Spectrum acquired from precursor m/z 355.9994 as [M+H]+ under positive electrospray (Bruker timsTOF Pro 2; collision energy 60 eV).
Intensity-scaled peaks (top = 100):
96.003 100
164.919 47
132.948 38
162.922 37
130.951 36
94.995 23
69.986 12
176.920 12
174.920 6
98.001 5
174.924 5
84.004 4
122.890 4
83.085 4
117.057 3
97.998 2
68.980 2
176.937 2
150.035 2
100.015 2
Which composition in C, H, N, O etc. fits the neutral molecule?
C11H18BrNO3S2
Molecular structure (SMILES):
Cc1cc(S(=O)(=O)NC(CO)C(C)(C)C)sc1Br
